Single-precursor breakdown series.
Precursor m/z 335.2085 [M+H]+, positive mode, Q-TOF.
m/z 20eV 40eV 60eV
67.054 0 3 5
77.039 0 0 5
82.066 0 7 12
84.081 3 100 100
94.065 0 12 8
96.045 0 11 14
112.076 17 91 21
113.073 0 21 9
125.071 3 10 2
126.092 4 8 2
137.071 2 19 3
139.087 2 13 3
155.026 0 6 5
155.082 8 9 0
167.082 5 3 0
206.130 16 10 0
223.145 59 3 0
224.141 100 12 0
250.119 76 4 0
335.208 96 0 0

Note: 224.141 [C11H18N3O2+] is the top peak at low CE, replaced by 84.081 [C5H10N+] once the energy is high.
FORMULA	C17H26N4O3
SMILES	Cc1cc(CNC(=O)C2CCCN(C(=O)NC3CCCC3)C2)no1
